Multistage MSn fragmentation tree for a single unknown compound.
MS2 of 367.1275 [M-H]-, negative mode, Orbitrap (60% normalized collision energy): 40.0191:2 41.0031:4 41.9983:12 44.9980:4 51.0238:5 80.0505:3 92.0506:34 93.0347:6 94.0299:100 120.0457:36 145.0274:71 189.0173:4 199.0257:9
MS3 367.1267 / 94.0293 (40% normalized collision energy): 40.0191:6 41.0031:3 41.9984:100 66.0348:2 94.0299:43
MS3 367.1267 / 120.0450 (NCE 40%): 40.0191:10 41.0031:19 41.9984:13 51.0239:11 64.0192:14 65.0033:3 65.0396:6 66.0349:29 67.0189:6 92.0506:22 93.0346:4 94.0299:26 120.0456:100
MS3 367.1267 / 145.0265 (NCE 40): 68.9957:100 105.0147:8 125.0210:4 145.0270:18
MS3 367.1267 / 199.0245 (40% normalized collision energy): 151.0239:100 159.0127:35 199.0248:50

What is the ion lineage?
C18H18F3N2O3-, minus C13H14F3NO2 gives C5H4NO-
C18H18F3N2O3-, minus C11H12F3NO2 gives C7H6NO-
C18H18F3N2O3-, minus C11H14N2O3 gives C7H4F3-
C18H18F3N2O3-, minus C9H14NO2 gives C9H4F3NO-
formula	C18H19F3N2O3
smiles	C(COC)n1cc(C(=O)NC(C)c2cccc(C(F)(F)F)c2)ccc1=O
